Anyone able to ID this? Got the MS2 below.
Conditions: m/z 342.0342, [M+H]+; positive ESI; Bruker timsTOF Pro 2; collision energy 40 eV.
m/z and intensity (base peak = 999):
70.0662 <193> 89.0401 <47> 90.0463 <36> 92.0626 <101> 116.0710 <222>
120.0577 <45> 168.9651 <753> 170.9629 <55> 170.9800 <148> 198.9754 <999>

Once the [M+H]+ adduct is accounted for, M = 342.0342 - 1.0073 = 341.0269 Da.
The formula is C14H16BrNO4 (+1.9 ppm, RDBE 7).
Which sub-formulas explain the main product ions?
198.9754 C8H8BrO+, loss of C6H9NO3
170.9800 C7H8Br+, loss of C7H9NO4
168.9651 C7H6Br+, loss of C7H11NO4
116.0710 C5H10NO2+, loss of C9H7BrO2
70.0662 C4H8N+, loss of C10H9BrO4; pyrrolinium (proline/pyrrolidine immonium)
Fragments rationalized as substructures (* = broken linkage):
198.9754 *Cc1cc(Br)ccc1OC
170.9800 *Cc1cc(Br)ccc1*
168.9651 *Cc1cc(Br)ccc1*
116.0710 *N1CCCC1C(=O)O
Confirmed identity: (2R)-1-[2-(5-bromo-2-methoxyphenyl)acetyl]pyrrolidine-2-carboxylic acid, C14H16BrNO4, COc1ccc(Br)cc1CC(=O)N1CCCC1C(=O)O
